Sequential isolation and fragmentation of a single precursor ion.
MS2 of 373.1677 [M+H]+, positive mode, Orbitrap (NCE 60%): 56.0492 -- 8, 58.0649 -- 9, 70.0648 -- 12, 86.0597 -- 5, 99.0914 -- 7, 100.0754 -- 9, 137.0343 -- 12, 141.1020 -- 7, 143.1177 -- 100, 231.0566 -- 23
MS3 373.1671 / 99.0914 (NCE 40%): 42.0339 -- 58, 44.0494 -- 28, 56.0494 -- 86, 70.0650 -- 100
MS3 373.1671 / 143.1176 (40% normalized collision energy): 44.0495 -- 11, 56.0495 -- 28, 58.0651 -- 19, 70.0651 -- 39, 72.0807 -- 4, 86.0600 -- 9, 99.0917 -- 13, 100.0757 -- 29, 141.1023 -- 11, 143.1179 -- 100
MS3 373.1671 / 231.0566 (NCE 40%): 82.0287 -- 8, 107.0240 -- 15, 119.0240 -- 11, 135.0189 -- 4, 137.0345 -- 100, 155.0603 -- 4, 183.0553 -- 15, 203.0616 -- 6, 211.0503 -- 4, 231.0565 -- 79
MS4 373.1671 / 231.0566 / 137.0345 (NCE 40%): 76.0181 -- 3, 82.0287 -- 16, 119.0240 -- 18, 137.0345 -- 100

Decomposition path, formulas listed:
C19H22FN4O3+, minus C14H11FN2O3 gives C5H11N2+
C19H22FN4O3+, minus C12H7FN2O2 gives C7H15N2O+
C19H22FN4O3+, minus C7H14N2O gives C12H8FN2O2+, minus C6H3F gives C6H5N2O2+
- Best-fit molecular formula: C19H21FN4O3
- Structure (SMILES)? O=C(Nc1ccc(Oc2ccc(F)cc2)nc1)N1CCN2CCOCC2C1
